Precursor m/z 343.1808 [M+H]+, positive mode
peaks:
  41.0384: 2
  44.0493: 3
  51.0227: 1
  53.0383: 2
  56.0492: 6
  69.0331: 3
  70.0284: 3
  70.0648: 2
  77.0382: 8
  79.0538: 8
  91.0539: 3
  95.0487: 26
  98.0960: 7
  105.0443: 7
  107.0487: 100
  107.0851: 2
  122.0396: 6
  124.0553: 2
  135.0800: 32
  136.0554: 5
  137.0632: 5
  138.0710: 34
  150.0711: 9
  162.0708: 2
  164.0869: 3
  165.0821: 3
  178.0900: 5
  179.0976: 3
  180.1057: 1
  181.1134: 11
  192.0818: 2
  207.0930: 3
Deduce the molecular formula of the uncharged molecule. C20H23FN2O2
Proper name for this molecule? 1-(4-fluorophenyl)-4-(2-phenoxybutanoyl)piperazine
Write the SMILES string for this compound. CCC(Oc1ccccc1)C(=O)N1CCN(c2ccc(F)cc2)CC1
Instrument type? Orbitrap ID-X
Which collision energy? NCE 60%
